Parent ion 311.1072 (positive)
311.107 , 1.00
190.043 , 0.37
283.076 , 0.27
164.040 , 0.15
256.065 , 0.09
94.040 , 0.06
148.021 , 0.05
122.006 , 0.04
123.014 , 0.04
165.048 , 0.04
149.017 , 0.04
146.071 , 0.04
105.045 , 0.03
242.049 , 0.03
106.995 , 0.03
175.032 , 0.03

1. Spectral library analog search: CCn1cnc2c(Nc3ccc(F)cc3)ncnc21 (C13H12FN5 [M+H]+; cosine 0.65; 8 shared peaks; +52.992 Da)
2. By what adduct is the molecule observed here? [M+H]+
3. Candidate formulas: C15H14N6S (-0.5 ppm), C13H23ClO4S (-2.0 ppm), C10H18N2O9 (-4.2 ppm); 27 CHNOPSFCl formulas within 5 ppm
4. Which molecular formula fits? C15H14N6S
5. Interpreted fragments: 283.076 C13H11N6S+, 165.048 C8H9N2S+, 164.040 C8H8N2S+, 149.017 C7H5N2S+, 148.021 C8H6NS+
6. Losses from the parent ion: C2H4 (ethylene) to 283.076
7. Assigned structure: CCn1cnc2c(Nc3ccc4sc(C)nc4c3)ncnc21
8. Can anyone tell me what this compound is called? 9-ethyl-N-(2-methyl-1,3-benzothiazol-5-yl)-9H-purin-6-amine
9. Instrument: Orbitrap ID-X, MSn scans merged into one pseudo-MS2
10. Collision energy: stepped or merged NCE 20/40/60
